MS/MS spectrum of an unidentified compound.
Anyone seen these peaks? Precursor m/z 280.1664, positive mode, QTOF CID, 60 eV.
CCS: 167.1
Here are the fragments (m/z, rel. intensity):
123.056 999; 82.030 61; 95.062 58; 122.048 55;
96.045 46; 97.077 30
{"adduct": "[M+H]+", "neutral_mass": "279.1583", "precursor_ion": "C14H22N3O3+", "fragments": "123.056 C6H7N2O+, 122.048 C6H6N2O+, 96.045 C5H6NO+, 95.062 C5H7N2+, 82.030 C4H4NO+", "formula": "C14H21N3O3", "rdbe": "6", "groups": "carboxylic acid, amide, pyrrolidine, pyrazole", "smiles": "C(C)Cn1nc(C)c(C(=O)N2CCC(C(=O)O)C2)c1C", "name": "1-(3,5-dimethyl-1-propyl-1H-pyrazole-4-carbonyl)pyrrolidine-3-carboxylic acid"}
